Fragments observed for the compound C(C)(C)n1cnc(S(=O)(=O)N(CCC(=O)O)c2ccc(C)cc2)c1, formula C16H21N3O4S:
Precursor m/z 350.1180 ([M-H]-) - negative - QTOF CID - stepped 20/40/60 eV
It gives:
**s (> 30 %)** 278.0971 [C13H16N3O2S-]
**m (5–30 %)** 108.0689 [C6H8N2-], 109.0764 [C6H9N2-]
**w (≤ 5 %)** 105.0577, 124.0637, 170.0717, 171.0802
